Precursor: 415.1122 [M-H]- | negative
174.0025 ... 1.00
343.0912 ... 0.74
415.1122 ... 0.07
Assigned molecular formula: C21H21FN2O4S. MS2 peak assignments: 174.0025 C6H5FNO2S-. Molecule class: Carbazoles. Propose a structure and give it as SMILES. O=C(O)CCn1c2c(c3ccccc31)CC(NS(=O)(=O)c1ccc(F)cc1)CC2. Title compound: Ramatroban. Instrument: Orbitrap ID-X. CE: NCE 30.
